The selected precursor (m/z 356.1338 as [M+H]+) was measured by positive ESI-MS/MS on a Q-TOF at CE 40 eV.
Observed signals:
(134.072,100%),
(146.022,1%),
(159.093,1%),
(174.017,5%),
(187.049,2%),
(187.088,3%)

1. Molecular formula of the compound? C15H16F3N5O2
2. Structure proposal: COCc1nc2n(n1)CC(NC(=O)c1cccnc1C(F)(F)F)CC2
3. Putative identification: N-[2-(methoxymethyl)-5H,6H,7H,8H-[1,2,4]triazolo[1,5-a]pyridin-6-yl]-2-(trifluoromethyl)pyridine-3-carboxamide
